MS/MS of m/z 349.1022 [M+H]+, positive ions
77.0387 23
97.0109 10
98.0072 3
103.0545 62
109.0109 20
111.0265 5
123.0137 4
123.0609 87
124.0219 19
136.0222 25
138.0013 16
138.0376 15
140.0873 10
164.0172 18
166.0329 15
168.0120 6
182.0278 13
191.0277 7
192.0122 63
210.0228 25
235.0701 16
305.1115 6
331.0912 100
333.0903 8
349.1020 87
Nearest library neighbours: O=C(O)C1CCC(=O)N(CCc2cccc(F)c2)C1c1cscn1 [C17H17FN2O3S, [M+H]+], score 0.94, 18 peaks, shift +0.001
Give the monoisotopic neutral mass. 348.0944
Possible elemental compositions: C12H20F3O6P (-0.1 ppm), C17H17FN2O3S (+1.5 ppm), C15H17ClN6S (+7.3 ppm); 109 CHNOPSFCl formulas within 10 ppm
Which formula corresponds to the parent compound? C17H17FN2O3S
Which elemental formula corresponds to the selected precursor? C17H18FN2O3S+
Annotate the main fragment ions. 331.0912 C17H16FN2O2S+, 123.0609 C8H8F+, 103.0545 C8H7+
Hallmark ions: 77.0387 = phenyl
How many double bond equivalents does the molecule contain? 10
Can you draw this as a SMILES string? O=C(O)C1CCC(=O)N(CCc2ccccc2F)C1c1cscn1
Which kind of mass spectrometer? Bruker timsTOF Pro 2
Collision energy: 20/40/60 eV combined
Collision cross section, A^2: 172.7
